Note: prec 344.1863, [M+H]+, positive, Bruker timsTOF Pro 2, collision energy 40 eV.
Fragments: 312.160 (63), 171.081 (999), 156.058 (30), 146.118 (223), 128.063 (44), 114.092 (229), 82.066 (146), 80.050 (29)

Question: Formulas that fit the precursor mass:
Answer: C13H22F5N5 (-1.5 ppm), C20H25NO4 (+1.9 ppm), C21H21N5 (-2.0 ppm), C20H26ClN3 (-7.3 ppm); 37 CHNOPSFCl formulas within 10 ppm
Question: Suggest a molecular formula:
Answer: C20H25NO4
Question: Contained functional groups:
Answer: amide; methoxy; benzene ring; pyrrolidine
Question: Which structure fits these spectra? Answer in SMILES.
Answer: COCC1CC(OC)CN1C(=O)Cc1cccc2ccc(OC)cc12
